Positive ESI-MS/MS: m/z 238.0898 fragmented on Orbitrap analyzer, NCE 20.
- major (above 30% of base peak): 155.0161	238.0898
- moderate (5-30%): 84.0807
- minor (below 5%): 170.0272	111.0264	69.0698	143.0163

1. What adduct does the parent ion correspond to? [M+H]+
2. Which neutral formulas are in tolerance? C10H9F2N5 (-0.3 ppm), C12H15NO2S (+0.7 ppm), C9H16FNO3S (-4.1 ppm), C7H16ClN5S (+4.3 ppm)
3. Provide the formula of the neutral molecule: C12H15NO2S
4. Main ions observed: 170.0272 C7H8NO2S+, 155.0161 C7H7O2S+, 84.0807 C5H10N+
5. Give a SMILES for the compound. C1(N2Cc3cc(C(=O)O)sc3C2)CCCC1
